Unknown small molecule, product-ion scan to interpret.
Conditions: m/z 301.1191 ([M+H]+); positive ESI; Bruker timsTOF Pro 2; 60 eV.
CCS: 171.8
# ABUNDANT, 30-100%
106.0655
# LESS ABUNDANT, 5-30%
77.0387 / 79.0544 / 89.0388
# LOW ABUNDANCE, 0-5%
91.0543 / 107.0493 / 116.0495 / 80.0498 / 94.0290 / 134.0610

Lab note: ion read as [M+H]+, so M = 301.1191 - 1.0073 = 300.1118 Da.
Candidates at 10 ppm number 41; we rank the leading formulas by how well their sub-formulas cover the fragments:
C9H16N8O2S +0.4 ppm, 100%
C13H17FN2O5 -1.1 ppm, 100%
C16H16N2O4 +2.7 ppm, 100%
C14H13FN6O -5.5 ppm, 100%
C16H17ClN4 -7.8 ppm, 100%
C16H16N2O4 and C16H17ClN4 tie on the fragments. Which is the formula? C16H16N2O4 (+2.7 ppm, RDBE 10).
Formulas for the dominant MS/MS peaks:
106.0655 C7H8N+, loss of C9H9NO4
89.0388 C7H5+, loss of C9H12N2O4
79.0544 C6H7+, loss of C10H10N2O4
77.0387 C6H5+, loss of C10H12N2O4; phenyl
Substructures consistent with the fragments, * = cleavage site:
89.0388 *Cc1ccc(*)cc1
79.0544 *c1ccc(*)cc1
77.0387 *c1ccc(*)cc1
Pretty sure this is CCOc1ncccc1C(=O)OCc1ccc(C(N)=O)cc1 - formula checks out as C16H16N2O4.
